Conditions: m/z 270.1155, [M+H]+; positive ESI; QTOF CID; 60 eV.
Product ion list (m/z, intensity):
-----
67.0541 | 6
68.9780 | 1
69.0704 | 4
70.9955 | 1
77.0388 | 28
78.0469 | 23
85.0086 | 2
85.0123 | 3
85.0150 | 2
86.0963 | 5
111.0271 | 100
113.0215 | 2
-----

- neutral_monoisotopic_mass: 269.1086
- Which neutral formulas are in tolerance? C13H19NO3S (-1.3 ppm), C10H17F2NO5 (+2.8 ppm), C10H20FNO4S (-5.5 ppm); 17 CHNOPSFCl formulas within 10 ppm
- From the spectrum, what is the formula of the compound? C13H19NO3S
- What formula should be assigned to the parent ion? C13H20NO3S+
- Structure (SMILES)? CCC(C)C(NC(=O)Cc1ccc(C)s1)C(=O)O
